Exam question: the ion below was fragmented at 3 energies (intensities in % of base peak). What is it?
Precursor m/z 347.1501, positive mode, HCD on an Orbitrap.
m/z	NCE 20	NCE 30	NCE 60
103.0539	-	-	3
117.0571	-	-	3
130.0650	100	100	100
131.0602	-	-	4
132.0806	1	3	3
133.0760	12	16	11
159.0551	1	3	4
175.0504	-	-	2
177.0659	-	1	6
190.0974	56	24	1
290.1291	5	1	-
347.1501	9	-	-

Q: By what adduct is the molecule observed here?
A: [M+H]+
Q: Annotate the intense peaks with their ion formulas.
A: 190.0974 C10H12N3O+; 133.0760 C8H9N2+; 130.0650 C9H8N+
Q: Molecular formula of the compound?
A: C20H18N4O2
Q: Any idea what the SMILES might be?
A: c1cc2[nH]c(C(=O)NC)cc2cc1NC(=O)Cc1c[nH]c2ccccc12
